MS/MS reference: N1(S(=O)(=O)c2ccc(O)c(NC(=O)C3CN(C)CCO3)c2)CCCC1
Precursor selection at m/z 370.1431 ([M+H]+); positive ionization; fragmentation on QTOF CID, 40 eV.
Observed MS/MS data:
mass,Abund,Ion
100.0759,100,C5H10NO+
251.1030,27,
128.0709,14,C6H10NO2+
70.0652,12,C4H8N+
235.1078,10,C12H15N2O3+
86.0600,10,C4H8NO+
72.0809,7,C4H10N+
162.0560,3,C9H8NO2+
CCS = 194.8
